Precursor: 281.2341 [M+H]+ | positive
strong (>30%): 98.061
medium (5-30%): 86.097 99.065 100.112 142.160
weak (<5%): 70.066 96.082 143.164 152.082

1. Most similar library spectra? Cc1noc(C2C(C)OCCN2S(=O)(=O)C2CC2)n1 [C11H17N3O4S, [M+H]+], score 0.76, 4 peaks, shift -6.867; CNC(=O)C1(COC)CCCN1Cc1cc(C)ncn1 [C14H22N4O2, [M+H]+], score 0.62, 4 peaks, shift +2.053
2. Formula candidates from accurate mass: C15H28N4O (+1.8 ppm), C12H29FN4O2 (-2.3 ppm), C8H25FN10 (+7.3 ppm)
3. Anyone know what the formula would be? C15H28N4O
4. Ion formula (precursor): C15H29N4O+
5. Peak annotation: 142.160 C9H20N+; 100.112 C6H14N+; 86.097 C5H12N+; 70.066 C4H8N+
6. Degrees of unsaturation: 4
7. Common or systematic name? bis(2-methylpropyl)({[5-(pyrrolidin-1-yl)-1,3,4-oxadiazol-2-yl]methyl})amine
8. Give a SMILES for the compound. C(C(C)C)N(Cc1nnc(N2CCCC2)o1)CC(C)C
9. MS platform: Bruker timsTOF Pro 2
10. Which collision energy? 60 eV
11. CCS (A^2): 174.0
